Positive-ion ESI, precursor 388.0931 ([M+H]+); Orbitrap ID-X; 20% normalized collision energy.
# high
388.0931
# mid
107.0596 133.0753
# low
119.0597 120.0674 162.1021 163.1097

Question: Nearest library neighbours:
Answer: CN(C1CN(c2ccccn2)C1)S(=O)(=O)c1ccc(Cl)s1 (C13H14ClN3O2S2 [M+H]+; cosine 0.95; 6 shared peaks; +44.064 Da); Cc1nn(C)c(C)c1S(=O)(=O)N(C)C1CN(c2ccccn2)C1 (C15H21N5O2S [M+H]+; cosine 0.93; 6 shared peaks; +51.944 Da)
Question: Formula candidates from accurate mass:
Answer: C16H16F3N3O3S (-1.6 ppm), C18H17ClF3NO3 (+2.4 ppm), C12H19ClF5NO5 (-3.5 ppm), C16H22ClN3O2S2 (+4.2 ppm); 82 CHNOPSFCl formulas within 5 ppm
Question: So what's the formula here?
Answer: C16H16F3N3O3S
Question: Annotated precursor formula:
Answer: C16H17F3N3O3S+
Question: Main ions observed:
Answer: 163.1097 C9H13N3+; 133.0753 C8H9N2+; 107.0596 C6H7N2+
Question: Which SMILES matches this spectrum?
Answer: FC(F)(F)Oc1ccccc1S(=O)(=O)N(C)C1CN(c2ccccn2)C1
